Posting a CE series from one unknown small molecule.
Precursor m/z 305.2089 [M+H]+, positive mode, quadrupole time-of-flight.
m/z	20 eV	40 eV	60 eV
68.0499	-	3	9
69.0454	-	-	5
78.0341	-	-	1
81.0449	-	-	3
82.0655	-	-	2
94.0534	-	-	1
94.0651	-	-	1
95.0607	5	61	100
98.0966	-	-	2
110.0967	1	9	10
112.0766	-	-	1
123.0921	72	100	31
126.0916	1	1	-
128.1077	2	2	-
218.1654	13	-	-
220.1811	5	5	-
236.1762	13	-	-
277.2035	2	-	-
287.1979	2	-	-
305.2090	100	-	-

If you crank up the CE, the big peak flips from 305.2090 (C15H25N6O+) to 95.0607 (C5H7N2+).
1. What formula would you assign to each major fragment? 236.1762 C13H22N3O+, 218.1654 C13H20N3+, 123.0921 C7H11N2+, 95.0607 C5H7N2+
2. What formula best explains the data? C15H24N6O
3. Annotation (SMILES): CCn1cc(CCN2CCCC(O)(Cn3ccnn3)C2)cn1
